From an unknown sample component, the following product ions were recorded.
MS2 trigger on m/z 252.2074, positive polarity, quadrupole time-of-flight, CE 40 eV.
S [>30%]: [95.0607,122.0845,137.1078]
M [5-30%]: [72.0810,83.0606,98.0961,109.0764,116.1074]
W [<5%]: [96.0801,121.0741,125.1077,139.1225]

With [M+H]+ as the ion type, we get M = 252.2074 - 1.0073 = 251.2001.
Formula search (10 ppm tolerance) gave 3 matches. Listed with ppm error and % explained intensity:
C14H25N3O +1.4 ppm, 97%
C11H26FN3O2 -3.1 ppm, 14%
C7H22FN9 +7.6 ppm, 59%
Most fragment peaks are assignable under C14H25N3O, so it is kept (+1.4 ppm, RDBE 4).
The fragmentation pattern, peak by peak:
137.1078 C8H13N2+, loss of C6H13NO
122.0845 C7H10N2+, loss of C7H16NO
116.1074 C6H14NO+, loss of C8H12N2
109.0764 C6H9N2+, loss of C8H17NO
98.0961 C6H12N+, loss of C8H14N2O
83.0606 C4H7N2+, loss of C10H19NO
72.0810 C4H10N+, loss of C10H16N2O
Substructure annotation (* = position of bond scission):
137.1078 *Cc1c[nH]nc1C(C)(C)C
122.0845 *c1c[nH]nc1C(C)(C)C
116.1074 *N1CCCOC(C)C1
83.0606 *Cc1c[nH]nc1*
With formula C14H25N3O, the structure that explains the spectrum is c1(C(C)(C)C)n[nH]cc1CN1CCCOC(C)C1.
